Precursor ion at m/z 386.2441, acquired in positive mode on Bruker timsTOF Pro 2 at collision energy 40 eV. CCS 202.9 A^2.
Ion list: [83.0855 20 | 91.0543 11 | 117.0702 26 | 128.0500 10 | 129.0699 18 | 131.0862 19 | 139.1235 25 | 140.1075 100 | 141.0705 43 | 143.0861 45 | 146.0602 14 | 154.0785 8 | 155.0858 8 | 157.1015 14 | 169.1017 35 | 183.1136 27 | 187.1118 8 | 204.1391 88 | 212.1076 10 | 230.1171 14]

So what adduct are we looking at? [M+H]+
Monoisotopic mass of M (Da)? 385.2365
Proposed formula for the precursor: C22H32N3O3+
What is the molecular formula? C22H31N3O3
Rings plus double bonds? 9
Which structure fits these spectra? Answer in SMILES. C(=O)(NC)C1CCC(NC(=O)N2CC(c3ccccc3)C3COCCC32)CC1
